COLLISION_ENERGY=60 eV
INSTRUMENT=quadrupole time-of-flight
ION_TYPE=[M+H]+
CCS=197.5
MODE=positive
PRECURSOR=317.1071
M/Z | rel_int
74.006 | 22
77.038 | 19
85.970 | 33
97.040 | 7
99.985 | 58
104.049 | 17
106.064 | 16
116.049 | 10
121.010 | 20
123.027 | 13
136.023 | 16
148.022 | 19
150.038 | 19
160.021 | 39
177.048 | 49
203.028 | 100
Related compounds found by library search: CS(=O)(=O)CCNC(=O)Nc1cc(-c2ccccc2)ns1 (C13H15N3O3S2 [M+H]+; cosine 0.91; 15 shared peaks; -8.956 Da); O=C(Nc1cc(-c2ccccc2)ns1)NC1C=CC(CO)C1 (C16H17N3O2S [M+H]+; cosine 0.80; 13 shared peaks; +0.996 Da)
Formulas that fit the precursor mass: C15H16N4O2S (+1.4 ppm), C9H18F2N4O4S (-5.9 ppm), C14H21Cl2F3 (+8.2 ppm), C12H18Cl2N6 (+8.9 ppm); 60 CHNOPSFCl formulas within 10 ppm
Formula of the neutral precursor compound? C15H16N4O2S
rdbe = 10
What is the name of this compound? 1-(6-oxopiperidin-3-yl)-3-(3-phenyl-1,2-thiazol-5-yl)urea
Putative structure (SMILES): O=C1CCC(NC(=O)Nc2cc(-c3ccccc3)ns2)CN1
